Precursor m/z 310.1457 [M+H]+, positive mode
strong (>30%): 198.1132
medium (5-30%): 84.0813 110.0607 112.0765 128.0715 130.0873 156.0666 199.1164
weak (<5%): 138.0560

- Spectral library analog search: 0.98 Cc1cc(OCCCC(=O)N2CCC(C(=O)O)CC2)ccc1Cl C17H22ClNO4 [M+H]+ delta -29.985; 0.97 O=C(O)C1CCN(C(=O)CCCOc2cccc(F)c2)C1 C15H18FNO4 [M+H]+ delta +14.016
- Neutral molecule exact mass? 309.1376
- Formulas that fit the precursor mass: C16H20FNO4 (+2.5 ppm), C14H22F3NOS (+3.2 ppm), C11H20F5NO3 (+6.8 ppm), C9H23N7OS2 (-6.9 ppm); 29 CHNOPSFCl formulas within 10 ppm
- Top-ranked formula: C16H20FNO4
- Peak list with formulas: 130.0873 C6H12NO2+; 128.0715 C6H10NO2+; 112.0765 C6H10NO+; 84.0813 C5H10N+
- Structure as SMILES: C(=O)(CCCOc1ccc(F)cc1)N1CCC(C(=O)O)CC1
- Which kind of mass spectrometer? Bruker timsTOF Pro 2
- CE: 40 eV
- Collision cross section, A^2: 175.4
